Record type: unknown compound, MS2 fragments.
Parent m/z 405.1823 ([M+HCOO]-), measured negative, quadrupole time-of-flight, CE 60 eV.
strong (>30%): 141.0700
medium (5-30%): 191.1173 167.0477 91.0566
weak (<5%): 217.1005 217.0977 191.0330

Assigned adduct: [M+HCOO]-. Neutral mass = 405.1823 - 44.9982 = 360.1841 Da.
Accurate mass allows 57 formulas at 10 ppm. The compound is C23H24N2O2 (+0.9 ppm, 13 rings plus double bonds).
Candidate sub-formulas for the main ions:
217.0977 C12H13N2O2-, loss of C12H12O2
191.1173 C11H15N2O-, loss of C13H10O3
141.0700 C11H9-, loss of C13H16N2O4
91.0566 C7H7-, loss of C17H18N2O4
The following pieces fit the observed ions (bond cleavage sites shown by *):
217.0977 *C(=O)NCC(=O)NCCCc1ccccc1
191.1173 *NCC(=O)NCCCc1ccccc1
141.0700 *Cc1cccc2ccccc12
91.0566 *Cc1ccccc1
The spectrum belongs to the C23H24N2O2 compound O=C(CNC(=O)Cc1cccc2ccccc12)NCCCc1ccccc1.
